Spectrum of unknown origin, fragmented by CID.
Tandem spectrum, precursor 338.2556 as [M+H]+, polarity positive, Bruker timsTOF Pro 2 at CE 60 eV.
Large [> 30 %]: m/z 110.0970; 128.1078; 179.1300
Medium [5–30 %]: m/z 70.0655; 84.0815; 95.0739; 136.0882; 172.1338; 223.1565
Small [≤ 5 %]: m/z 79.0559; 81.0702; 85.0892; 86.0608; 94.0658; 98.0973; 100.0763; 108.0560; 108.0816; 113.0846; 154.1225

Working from [M+H]+: M = 338.2556 - 1.0073 = 337.2483 Da.
Only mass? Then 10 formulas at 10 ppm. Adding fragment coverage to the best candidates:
C17H31N5O2 +1.6 ppm, 100%
C14H32FN5O3 -1.8 ppm, 78%
C15H36N3O3P -3.3 ppm, 74%
C17H36FNO2S +9.6 ppm, 50%
Formula C17H31N5O2 matches the most product ion signal (+1.6 ppm, 5 rings plus double bonds).
Explaining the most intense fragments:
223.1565 C11H19N4O+, loss of C6H13NO
179.1300 C9H15N4+, loss of C8H17NO2
172.1338 C9H18NO2+, loss of C8H14N4
136.0882 C7H10N3+, loss of C10H22N2O2
128.1078 C7H14NO+, loss of C10H18N4O
110.0970 C7H12N+, loss of C10H20N4O2
70.0655 C4H8N+, loss of C13H24N4O2
Identified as 1-(2,6-dimethylmorpholin-4-yl)-3-{3-[(1H-1,2,4-triazol-1-yl)methyl]piperidin-1-yl}propan-2-ol (C17H31N5O2); SMILES: CC1CN(CC(O)CN2CCCC(Cn3cncn3)C2)CC(C)O1
